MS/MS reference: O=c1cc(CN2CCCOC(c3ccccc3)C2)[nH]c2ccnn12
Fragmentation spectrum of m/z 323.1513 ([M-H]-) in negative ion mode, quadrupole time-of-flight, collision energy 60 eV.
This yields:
• (147.044 : 100)
• (118.030 : 62)
• (119.049 : 12)
• (105.033 : 11)
• (173.047 : 6)
• (175.063 : 4)
• (133.027 : 4)
• (118.066 : 4)
• (134.036 : 3)
• (106.042 : 3)
• (92.050 : 3)
• (108.021 : 3)
• (146.036 : 2)
• (161.046 : 2)
CCS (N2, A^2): 180.4
